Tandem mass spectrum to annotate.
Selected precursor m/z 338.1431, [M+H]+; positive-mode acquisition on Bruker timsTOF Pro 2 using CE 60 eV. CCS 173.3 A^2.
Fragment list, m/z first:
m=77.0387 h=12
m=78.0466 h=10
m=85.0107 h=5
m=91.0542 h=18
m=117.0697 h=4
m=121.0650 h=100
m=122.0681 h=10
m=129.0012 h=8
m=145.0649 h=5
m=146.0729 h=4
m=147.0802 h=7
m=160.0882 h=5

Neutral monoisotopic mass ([M+H]+): 338.1431 - 1.0073 = 337.1358 Da
50 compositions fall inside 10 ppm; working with C17H23NO4S (+3.1 ppm; RDBE 7).
Peak-by-peak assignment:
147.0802 C10H11O+, loss of C7H13NO3S
145.0649 C10H9O+, loss of C7H15NO3S
129.0012 C5H5O2S+, loss of C12H19NO2
121.0650 C8H9O+, loss of C9H15NO3S; methoxybenzyl
91.0542 C7H7+, loss of C10H17NO4S; benzyl/tropylium
78.0466 C6H6+, loss of C11H18NO4S
77.0387 C6H5+, loss of C11H19NO4S; phenyl
Structure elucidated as COc1ccc(CC2CCCN2C(=O)C2CCS(=O)(=O)C2)cc1; its formula is C17H23NO4S.
